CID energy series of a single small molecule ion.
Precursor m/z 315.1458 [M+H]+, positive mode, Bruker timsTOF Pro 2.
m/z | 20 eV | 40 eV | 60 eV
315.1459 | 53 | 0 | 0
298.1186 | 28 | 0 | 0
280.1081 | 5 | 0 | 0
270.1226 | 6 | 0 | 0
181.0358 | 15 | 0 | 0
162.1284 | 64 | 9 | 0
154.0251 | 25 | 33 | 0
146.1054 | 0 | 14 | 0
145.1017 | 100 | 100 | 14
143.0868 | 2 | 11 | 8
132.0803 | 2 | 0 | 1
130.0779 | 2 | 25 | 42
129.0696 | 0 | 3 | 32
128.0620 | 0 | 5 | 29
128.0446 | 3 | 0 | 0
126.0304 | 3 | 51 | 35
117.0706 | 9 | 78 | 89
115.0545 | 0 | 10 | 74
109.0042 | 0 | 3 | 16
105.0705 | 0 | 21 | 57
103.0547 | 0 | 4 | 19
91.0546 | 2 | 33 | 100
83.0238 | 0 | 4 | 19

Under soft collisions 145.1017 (C11H13+) leads; under hard collisions 91.0546 (C7H7+) leads.
FRAGMENTS: 298.1186 C16H16N3O3+, 181.0358 C6H5N4O3+, 162.1284 C11H16N+, 154.0251 C5H4N3O3+, 145.1017 C11H13+, 143.0868 C11H11+, 130.0779 C10H10+, 129.0696 C10H9+
FORMULA: C16H18N4O3
SMILES: CCC1c2ccccc2CCN1C(=O)c1[nH]c(=O)[nH]c(=O)c1N
